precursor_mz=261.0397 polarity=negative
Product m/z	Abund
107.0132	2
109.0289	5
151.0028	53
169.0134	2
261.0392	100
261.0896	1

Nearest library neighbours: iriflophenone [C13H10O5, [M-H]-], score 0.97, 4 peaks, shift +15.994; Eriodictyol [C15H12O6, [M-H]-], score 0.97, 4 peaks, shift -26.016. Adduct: [M-H]-. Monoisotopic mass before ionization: 262.0477. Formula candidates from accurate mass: C8H11ClN4O4 (+0.4 ppm), C12H5F3N4 (+1.3 ppm), C13H10O6 (-2.9 ppm); 15 CHNOPSFCl formulas within 5 ppm. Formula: C13H10O6. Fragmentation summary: 151.0028 C7H3O4-, 109.0289 C6H5O2-. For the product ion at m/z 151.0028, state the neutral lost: C6H6O2. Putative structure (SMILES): O=C(c1ccc(O)c(O)c1)c1c(O)cc(O)cc1O. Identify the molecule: Maclurin. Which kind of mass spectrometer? Orbitrap ID-X. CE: 20% (normalized).
